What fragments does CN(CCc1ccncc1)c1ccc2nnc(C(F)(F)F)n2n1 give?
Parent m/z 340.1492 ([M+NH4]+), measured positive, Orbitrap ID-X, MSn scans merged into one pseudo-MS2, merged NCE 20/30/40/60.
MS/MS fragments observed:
94.065[7%][C6H8N+] 106.065[8%][C7H8N+] 133.076[55%][C8H9N2+] 205.043[100%] 340.147[24%]
